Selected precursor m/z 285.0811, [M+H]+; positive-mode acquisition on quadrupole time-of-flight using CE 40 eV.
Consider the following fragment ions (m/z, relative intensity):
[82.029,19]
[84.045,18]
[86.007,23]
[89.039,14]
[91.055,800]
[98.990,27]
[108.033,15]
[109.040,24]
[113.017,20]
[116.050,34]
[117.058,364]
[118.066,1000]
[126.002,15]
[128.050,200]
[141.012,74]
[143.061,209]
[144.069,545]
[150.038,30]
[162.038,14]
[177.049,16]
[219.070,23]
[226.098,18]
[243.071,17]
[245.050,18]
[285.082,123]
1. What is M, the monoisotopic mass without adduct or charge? 284.0732
2. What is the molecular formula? C14H12N4OS
3. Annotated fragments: 118.066 C8H8N+, 117.058 C8H7N+, 116.050 C8H6N+, 91.055 C7H7+
4. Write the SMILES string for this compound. Cc1cc(=O)n2nc(N3CCc4ccccc43)sc2n1
